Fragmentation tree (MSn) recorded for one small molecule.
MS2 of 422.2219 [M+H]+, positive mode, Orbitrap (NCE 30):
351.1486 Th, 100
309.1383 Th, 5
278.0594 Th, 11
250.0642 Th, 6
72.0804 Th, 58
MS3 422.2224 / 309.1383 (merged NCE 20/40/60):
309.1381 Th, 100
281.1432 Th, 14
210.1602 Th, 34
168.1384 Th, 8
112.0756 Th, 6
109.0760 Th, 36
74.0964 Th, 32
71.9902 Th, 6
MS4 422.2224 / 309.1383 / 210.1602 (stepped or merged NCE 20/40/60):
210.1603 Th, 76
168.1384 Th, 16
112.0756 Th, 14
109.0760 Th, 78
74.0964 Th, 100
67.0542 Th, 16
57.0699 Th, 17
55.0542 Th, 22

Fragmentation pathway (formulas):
C20H32N5O3S+, minus C6H11NO gives C14H21N4O2S+
Composition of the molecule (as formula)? C20H31N5O3S. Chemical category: N-arylamides. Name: N-BUTYL-1-[4-ACETAMIDO-5-(PYRROLIDINE-1-CARBONYL)-1,3-THIAZOL-2-YL]PIPERIDINE-4-CARBOXAMIDE. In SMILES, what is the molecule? CCCCNC(=O)C1CCN(c2nc(NC(C)=O)c(C(=O)N3CCCC3)s2)CC1.
